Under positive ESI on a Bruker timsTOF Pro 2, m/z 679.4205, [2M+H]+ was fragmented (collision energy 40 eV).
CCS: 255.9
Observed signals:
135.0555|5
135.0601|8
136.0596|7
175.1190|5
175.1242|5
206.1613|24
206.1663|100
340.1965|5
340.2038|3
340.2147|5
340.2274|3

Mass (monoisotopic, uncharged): 339.2059
Formula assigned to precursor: C38H51N10O2+
Which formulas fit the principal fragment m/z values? 340.2147 C19H26N5O+, 206.1663 C12H20N3+, 175.1242 C11H15N2+, 135.0555 C7H7N2O+
What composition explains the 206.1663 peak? C12H20N3+
Neutral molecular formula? C19H25N5O
RDB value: 10
Q: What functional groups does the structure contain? tertiary amine, urea, pyridine, pyrrolidine
Tentative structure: Cc1cncc(NC(=O)N(C)CC2CCN(C)C2c2cccnc2)c1
Q: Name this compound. 3-methyl-3-{[(2R,3S)-1-methyl-2-(pyridin-3-yl)pyrrolidin-3-yl]methyl}-1-(5-methylpyridin-3-yl)urea
